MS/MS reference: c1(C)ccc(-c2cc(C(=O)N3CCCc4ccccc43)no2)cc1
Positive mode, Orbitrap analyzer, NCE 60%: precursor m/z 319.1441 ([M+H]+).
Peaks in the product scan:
m/z (Th)	relative abundance %	Ion
119.049	100
160.076	88	C10H10NO+
132.081	78	C9H10N+
132.044	57	C8H6NO+
133.089	40	C9H11N+
91.054	31	C7H7+
130.065	24	C9H8N+
119.060	20
103.054	14	C8H7+
104.049	13	C7H6N+
109.065	13
142.065	13	C10H8N+
171.092	12	C11H11N2+
115.054	11	C9H7+
